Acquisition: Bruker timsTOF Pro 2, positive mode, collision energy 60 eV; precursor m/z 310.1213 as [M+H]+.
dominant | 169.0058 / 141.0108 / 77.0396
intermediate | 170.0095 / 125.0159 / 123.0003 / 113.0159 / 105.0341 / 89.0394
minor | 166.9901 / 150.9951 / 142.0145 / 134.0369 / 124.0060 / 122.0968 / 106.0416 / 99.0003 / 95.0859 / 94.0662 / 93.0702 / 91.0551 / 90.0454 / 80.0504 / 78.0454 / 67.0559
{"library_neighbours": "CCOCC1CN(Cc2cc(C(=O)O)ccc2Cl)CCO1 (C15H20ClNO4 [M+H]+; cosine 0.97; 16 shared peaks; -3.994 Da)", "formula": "C16H20ClNO3", "smiles": "N1(Cc2cc(C(=O)O)ccc2Cl)CC2CCC(O)CC2C1", "name": "rac-3-{[(3aR,5R,7aS)-5-hydroxy-octahydro-1H-isoindol-2-yl]methyl}-4-chlorobenzoic acid"}
